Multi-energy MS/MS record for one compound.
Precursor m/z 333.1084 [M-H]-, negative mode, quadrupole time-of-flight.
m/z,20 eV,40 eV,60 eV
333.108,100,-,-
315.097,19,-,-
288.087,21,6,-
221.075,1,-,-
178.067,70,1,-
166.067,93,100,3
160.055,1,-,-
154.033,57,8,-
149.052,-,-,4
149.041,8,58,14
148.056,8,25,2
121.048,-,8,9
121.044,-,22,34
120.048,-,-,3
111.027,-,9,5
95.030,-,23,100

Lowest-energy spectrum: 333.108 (C17H18FN2O2S-) on top. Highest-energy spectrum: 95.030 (C6H4F-) on top.
1. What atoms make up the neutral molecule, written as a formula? C17H19FN2O2S
2. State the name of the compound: 3-[(2,5-dimethylthiophen-3-yl)formamido]-2-[(4-fluorophenyl)methyl]propanamide
3. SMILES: Cc1cc(C(=O)NCC(Cc2ccc(F)cc2)C(N)=O)c(C)s1
